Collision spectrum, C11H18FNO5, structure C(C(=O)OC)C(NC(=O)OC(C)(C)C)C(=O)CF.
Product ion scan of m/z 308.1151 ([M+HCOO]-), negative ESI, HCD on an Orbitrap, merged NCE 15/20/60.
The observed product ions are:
41.9981 9 "CNO-", 44.9978 100 "CHO2-", 64.0188 5 "C4H2N-", 136.0035 14 "C6H2NO3-", 168.0298 39 "C7H6NO4-", 188.0357 9
